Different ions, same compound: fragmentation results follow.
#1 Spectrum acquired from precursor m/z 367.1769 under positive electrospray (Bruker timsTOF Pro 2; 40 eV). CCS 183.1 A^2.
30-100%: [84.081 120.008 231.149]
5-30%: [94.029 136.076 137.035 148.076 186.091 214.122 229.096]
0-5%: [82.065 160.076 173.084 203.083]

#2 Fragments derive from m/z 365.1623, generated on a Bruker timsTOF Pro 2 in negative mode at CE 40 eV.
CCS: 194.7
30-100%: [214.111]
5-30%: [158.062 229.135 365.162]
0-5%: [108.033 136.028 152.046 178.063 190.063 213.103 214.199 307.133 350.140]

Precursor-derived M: 366.1696 from 367.1769 as [M+H]+; 366.1696 from 365.1623 as [M-H]-.
Formula	C20H22N4O3
Fragments	from the [M+H]+ precursor, 231.149 C14H19N2O+, 214.122 C14H16NO+, 137.035 C6H5N2O2+, 120.008 C6H2NO2+, 84.081 C5H10N+
Smiles	COc1ccc2[nH]cc(C3CCN(C(=O)c4cc(C(N)=O)c[nH]4)CC3)c2c1
